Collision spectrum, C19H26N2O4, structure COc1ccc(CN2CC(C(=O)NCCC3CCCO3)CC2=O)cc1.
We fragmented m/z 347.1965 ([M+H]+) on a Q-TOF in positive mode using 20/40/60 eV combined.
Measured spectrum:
**strong [over 30%]** 121.065
**medium [5 to 30%]** 77.039; 239.139
**weak [up to 5%]** 78.046; 81.070; 91.054; 143.082
CCS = 181.3
